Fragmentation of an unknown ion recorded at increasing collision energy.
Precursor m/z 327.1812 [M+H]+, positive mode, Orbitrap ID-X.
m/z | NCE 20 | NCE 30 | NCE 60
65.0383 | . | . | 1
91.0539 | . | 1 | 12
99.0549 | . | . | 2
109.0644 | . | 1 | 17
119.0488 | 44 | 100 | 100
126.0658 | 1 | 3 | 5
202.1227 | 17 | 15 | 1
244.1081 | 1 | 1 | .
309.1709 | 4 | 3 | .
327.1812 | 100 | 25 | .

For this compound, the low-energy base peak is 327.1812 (C18H23N4O2+) and the high-energy base peak is 119.0488 (C8H7O+).
Q: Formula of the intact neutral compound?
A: C18H22N4O2
Q: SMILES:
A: COc1cc(NC2CCN(C(=O)c3cccc(C)c3)CC2)ncn1
